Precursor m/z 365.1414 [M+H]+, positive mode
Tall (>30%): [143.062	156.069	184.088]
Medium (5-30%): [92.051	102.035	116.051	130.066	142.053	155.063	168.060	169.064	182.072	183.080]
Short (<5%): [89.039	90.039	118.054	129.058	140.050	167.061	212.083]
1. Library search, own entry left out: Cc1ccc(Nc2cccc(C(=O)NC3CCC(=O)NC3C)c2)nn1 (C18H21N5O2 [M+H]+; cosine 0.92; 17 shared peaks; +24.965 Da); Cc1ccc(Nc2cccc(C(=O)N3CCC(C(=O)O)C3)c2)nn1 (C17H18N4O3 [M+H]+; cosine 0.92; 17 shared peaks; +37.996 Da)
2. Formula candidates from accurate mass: C15H20F4N4S (-1.0 ppm), C14H23Cl2FN6 (-1.1 ppm), C20H17FN4O2 (+1.6 ppm), C11H25FN2O8S (+7.0 ppm); 102 CHNOPSFCl formulas within 10 ppm
3. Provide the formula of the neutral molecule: C20H17FN4O2
4. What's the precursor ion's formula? C20H18FN4O2+
5. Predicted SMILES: Cc1ccc(Nc2cccc(C(=O)N3CCOc4ccc(F)cc43)c2)nn1
6. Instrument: Bruker timsTOF Pro 2
7. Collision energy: 60 eV
8. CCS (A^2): 182.9
